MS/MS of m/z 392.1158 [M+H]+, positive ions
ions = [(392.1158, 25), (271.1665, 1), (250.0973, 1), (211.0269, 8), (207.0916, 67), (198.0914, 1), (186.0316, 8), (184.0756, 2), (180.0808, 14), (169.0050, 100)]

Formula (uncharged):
C22H18ClN3O2
Annotated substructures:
amide, methoxy, benzene ring, indole, aryl chloride
Q: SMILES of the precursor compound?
c1(C=NNC(=O)c2cc(Cl)ccc2OC)ccc2c(c1)c1ccccc1n2C
Q: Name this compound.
5-chloro-2-methoxy-N'-[(9-methyl-9H-carbazol-3-yl)methylene]benzohydrazide
Instrument:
Orbitrap ID-X
Collision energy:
30% (normalized)
